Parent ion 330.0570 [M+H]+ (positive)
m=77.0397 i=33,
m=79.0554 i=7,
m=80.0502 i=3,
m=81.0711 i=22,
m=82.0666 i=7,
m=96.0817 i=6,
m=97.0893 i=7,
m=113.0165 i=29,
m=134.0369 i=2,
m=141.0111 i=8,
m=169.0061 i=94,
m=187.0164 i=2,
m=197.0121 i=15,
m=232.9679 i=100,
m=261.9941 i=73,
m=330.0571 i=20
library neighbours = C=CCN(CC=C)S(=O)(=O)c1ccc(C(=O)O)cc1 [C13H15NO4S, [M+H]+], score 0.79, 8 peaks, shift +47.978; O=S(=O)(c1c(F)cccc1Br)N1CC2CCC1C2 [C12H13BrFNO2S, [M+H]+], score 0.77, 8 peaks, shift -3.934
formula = C14H16ClNO4S
fragments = 261.9941 C9H9ClNO4S+; 232.9679 C8H6ClO4S+; 169.0061 C8H6ClO2+
diagnostic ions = 77.0397 = phenyl
name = 3-chloro-2-methyl-5-({1-methyl-2-azabicyclo[2.1.1]hexan-2-yl}sulfonyl)benzoic acid
smiles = Cc1c(Cl)cc(S(=O)(=O)N2CC3CC2(C)C3)cc1C(=O)O
instrument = Bruker timsTOF Pro 2
collision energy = 20/40/60 eV combined
ccs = 171.8
